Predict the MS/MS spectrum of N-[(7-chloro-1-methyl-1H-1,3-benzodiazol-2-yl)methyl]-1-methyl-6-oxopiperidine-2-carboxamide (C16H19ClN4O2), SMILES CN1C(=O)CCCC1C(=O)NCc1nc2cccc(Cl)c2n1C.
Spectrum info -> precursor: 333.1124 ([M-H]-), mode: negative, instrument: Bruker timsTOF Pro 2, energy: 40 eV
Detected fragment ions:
mz 165.0223 intens 100; mz 178.0185 intens 7; mz 83.0519 intens 6; mz 333.1082 intens 3; mz 151.0059 intens 3
CCS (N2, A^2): 181.2
